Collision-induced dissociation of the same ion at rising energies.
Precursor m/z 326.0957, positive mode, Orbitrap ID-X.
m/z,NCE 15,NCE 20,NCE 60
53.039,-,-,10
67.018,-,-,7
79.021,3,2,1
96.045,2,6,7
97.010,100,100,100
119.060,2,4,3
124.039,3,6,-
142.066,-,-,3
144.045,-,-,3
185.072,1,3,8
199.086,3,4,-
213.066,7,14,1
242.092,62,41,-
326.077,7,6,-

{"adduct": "[M+H]+", "fragments": "242.092 C13H12N3O2+, 213.066 C12H9N2O2+, 97.010 C5H5S+", "formula": "C17H15N3O2S", "smiles": "O=C1CC(c2nc(-c3ccccc3)no2)CN1Cc1cccs1"}
